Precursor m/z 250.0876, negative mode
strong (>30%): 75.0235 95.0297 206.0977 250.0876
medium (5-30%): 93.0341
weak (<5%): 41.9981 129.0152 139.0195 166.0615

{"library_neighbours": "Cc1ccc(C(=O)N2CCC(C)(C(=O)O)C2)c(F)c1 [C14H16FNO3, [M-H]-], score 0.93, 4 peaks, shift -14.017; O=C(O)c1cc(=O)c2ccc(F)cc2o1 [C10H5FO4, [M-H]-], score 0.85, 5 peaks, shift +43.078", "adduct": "[M-H]-", "formula": "C13H14FNO3", "fragments": "206.0977 C12H13FNO-, 95.0297 C6H4F-, 93.0341 C6H5O-, 75.0235 C6H3-", "smiles": "O=C(O)C1CCCN(C(=O)c2ccccc2F)C1", "instrument": "Orbitrap ID-X", "collision_energy": "stepped or merged NCE 20/30/60"}
